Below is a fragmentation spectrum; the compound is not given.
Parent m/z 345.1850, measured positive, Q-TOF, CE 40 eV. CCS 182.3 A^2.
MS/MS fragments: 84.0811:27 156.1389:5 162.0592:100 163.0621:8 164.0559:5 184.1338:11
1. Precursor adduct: [M+H]+
2. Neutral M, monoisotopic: 344.1770
3. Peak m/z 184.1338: C10H18NO2+
4. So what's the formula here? C16H28N2O4S
5. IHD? 4
6. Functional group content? amide, sulfonamide, piperidine, pyrrolidine
7. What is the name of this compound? 1-methanesulfonyl-2-[3-(oxan-4-yl)pyrrolidine-1-carbonyl]piperidine
8. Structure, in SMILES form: CS(=O)(=O)N1CCCCC1C(=O)N1CCC(C2CCOCC2)C1
